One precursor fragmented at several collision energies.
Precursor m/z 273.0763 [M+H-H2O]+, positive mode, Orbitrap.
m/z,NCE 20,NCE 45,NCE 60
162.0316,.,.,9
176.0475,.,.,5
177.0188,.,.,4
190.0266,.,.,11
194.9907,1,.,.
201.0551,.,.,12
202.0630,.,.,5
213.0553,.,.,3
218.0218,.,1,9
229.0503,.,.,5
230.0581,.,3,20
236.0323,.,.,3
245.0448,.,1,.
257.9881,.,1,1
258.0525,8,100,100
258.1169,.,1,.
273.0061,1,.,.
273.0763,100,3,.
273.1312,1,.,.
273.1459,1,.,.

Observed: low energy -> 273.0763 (C15H13O5+) base peak; high energy -> 258.0525 (C14H10O5+) base peak.
1. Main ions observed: 258.0525 C14H10O5+, 230.0581 C13H10O4+, 201.0551 C12H9O3+, 190.0266 C10H6O4+
2. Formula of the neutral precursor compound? C15H14O6
3. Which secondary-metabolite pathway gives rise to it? Polyketides; Naphthalenes
4. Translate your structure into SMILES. COc1cc(O)cc2cc3c(c(O)c12)C(=O)CC(C)(O)O3
5. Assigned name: O8-Demethylfonsecin B
